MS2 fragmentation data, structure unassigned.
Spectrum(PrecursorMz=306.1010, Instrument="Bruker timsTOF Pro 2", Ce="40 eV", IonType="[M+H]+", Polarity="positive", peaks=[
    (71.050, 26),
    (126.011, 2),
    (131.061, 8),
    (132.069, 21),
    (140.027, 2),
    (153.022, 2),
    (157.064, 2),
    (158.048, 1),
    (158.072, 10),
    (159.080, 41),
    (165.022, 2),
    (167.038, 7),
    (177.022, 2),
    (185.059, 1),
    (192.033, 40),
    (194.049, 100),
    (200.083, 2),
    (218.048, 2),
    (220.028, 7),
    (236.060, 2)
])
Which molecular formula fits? C15H16ClN3O2. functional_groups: amide, benzene ring, pyrazole, aryl chloride. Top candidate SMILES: O=C(CC1CCCO1)Nc1ccc(Cl)cc1-n1cccn1.
